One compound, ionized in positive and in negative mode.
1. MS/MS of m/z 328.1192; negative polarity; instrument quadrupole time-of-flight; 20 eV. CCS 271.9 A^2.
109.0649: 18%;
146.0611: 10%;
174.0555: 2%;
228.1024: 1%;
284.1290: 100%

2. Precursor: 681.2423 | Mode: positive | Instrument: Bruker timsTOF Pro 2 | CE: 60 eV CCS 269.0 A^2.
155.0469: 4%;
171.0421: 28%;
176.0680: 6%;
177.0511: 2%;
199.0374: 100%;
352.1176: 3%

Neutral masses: 329.1265 from 328.1192 as [M-H]-; 329.1265 from 681.2423 as [2M+Na]+.
1. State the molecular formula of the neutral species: C18H19NO5
2. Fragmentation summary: from the [2M+Na]+ precursor, 199.0374 C10H8NaO3+; 176.0680 C8H11NNaO2+; 171.0421 C9H8NaO2+; 155.0469 C9H8NaO+
3. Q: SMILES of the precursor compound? c1(CC)oc(C(=O)NC(C(=O)O)c2ccc3c(c2)CCO3)cc1C
